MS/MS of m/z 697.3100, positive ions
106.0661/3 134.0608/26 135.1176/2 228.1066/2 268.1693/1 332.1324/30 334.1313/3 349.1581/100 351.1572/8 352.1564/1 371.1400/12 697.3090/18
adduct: [2M+H]+
neutral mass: 348.1508
formula: C18H24N2O3S
fragments: 349.1581 C18H25N2O3S+, 332.1324 C18H22NO3S+, 134.0608 C8H8NO+, 106.0661 C7H8N+
smiles: CC1(C)C2CCC13CS(=O)(=O)N(Cc1ccc(C(N)=O)cc1)C3C2
instrument: Bruker timsTOF Pro 2
collision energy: stepped 20/40/60 eV
ccs: 256.9
